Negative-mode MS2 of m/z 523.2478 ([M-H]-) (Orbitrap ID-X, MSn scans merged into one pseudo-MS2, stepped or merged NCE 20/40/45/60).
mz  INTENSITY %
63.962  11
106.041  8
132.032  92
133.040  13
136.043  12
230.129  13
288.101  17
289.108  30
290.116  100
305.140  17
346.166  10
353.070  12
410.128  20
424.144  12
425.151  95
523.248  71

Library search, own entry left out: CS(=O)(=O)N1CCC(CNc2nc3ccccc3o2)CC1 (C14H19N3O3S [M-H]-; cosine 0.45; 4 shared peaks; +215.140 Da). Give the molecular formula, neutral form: C27H36N6O3S. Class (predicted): Benzene and substituted derivatives / Benzenesulfonamides. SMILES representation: C1CCN(CCOc2ccc(Nc3ncc(C)c(Nc4cccc(S(=O)(=O)NC(C)(C)C)c4)n3)cc2)C1. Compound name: Fedratinib.
